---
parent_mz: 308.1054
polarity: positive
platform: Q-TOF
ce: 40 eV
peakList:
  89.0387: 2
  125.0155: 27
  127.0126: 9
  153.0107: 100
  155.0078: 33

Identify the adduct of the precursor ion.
[M+H]+
Neutral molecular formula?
C16H18ClNO3
Substructure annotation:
carboxylic acid, amide, benzene ring, piperidine, aryl chloride
Library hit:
6-(4-chloro-2-methylbenzoyl)-6-azaspiro[2.5]octane-1-carboxylic acid
Compound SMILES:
Cc1cc(Cl)ccc1C(=O)N1CCC2(CC1)CC2C(=O)O
